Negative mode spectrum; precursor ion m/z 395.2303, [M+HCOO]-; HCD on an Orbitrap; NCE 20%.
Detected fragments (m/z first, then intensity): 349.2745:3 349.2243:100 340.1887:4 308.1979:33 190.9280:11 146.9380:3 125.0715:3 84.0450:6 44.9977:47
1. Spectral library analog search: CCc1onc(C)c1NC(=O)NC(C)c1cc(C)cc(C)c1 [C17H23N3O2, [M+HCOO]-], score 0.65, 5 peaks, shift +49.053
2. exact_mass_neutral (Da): 350.2318
3. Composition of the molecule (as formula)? C18H30N4O3
4. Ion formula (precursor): C19H31N4O5-
5. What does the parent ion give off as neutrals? CH2O2 (formic acid from the adduct) to 349.2243
6. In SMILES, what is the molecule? N(C(=O)NCC1(N2CCOCC2)CCCCC1)c1c(C)noc1CC
